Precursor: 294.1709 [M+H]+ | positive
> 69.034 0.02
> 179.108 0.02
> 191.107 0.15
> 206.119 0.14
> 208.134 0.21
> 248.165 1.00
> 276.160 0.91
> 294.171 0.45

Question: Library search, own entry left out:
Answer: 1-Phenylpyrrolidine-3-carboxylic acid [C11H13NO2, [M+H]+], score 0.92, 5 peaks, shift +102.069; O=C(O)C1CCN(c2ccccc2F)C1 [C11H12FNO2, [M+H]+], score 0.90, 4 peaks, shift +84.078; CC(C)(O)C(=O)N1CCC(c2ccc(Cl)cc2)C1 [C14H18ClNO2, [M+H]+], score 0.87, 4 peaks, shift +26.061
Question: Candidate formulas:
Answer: C16H23NO4 (+3.1 ppm), C16H24ClN3 (-7.7 ppm), C11H21F2N5O2 (-9.2 ppm); 15 CHNOPSFCl formulas within 10 ppm
Question: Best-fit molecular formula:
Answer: C16H23NO4
Question: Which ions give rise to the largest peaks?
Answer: 276.160 C16H22NO3+; 248.165 C15H22NO2+; 208.134 C12H18NO2+; 206.119 C12H16NO2+; 191.107 C12H15O2+
Question: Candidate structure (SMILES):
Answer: COc1cc(OC)cc(C2CCN(C(=O)C(C)(C)O)C2)c1
Question: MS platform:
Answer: Bruker timsTOF Pro 2
Question: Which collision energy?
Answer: 20 eV
Question: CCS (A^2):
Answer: 172.7
